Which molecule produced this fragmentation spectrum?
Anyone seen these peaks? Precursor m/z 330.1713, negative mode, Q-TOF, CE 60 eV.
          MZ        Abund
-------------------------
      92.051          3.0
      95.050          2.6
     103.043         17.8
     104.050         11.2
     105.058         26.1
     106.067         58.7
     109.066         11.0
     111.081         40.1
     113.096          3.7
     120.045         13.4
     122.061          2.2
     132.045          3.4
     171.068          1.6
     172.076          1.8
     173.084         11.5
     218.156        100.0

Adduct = [M-H]-
Neutral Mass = 331.1784
Fragments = 218.156 C14H20NO-; 120.045 C7H6NO-; 111.081 C7H11O-; 109.066 C7H9O-; 106.067 C7H8N-; 105.058 C7H7N-; 104.050 C7H6N-; 103.043 C7H5N-
Formula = C19H25NO4
Groups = carboxylic acid, amide, benzene ring
Smiles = CC1CCCC(OCc2cccc(NC(=O)C3(C(=O)O)CC3)c2)C1
